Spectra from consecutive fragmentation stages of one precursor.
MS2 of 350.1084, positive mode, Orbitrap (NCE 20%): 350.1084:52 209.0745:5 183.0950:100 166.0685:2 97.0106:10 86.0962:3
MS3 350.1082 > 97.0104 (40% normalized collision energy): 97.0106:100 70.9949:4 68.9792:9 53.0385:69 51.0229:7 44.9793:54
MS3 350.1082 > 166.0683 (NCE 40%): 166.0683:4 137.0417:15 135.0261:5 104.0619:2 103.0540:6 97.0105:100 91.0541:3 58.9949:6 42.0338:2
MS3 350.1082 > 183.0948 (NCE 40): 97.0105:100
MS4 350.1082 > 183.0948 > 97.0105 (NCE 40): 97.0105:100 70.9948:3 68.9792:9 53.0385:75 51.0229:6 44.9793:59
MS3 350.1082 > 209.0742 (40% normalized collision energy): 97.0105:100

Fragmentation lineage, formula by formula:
C17H21ClN3OS+ -(C12H16ClN3O)-> C5H5S+
C17H21ClN3OS+ -(C8H9ClN2O)-> C9H12NS+
C17H21ClN3OS+ -(C8H6ClNO)-> C9H15N2S+ -(C4H10N2)-> C5H5S+
C17H21ClN3OS+ -(C7H8ClN)-> C10H13N2OS+
Ionization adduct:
[M+H]+
Molecular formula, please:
C17H20ClN3OS
Deduced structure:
O=C(NCc1ccc(Cl)cc1)NC1CCN(Cc2ccsc2)C1
